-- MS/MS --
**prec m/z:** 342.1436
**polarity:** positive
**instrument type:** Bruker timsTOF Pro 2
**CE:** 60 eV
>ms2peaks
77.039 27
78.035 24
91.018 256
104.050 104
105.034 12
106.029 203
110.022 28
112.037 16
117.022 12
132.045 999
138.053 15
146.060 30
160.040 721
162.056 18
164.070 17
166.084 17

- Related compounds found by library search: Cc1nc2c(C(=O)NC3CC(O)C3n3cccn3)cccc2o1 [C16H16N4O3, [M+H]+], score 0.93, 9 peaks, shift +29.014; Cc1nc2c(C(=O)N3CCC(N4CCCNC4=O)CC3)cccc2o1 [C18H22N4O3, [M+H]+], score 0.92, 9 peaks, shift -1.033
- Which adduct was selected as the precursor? [M+H]+
- Deduce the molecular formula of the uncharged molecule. C16H18F3N3O2
- Formula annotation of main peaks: 160.040 C9H6NO2+; 132.045 C8H6NO+; 106.029 C6H4NO+
- Structural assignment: Cc1nc2c(C(=O)NCC3CCN(CC(F)(F)F)C3)cccc2o1
